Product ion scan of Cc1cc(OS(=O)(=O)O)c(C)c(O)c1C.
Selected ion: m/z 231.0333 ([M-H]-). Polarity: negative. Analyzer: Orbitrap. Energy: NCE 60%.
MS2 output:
55.019 : 305
79.957 : 1000 "O3S-"
80.965 : 99 "HO3S-"
95.050 : 37
107.086 : 27 "C8H11-"
109.066 : 58 "C7H9O-"
136.053 : 68 "C8H8O2-"
149.061 : 77 "C9H9O2-"
151.076 : 807 "C9H11O2-"
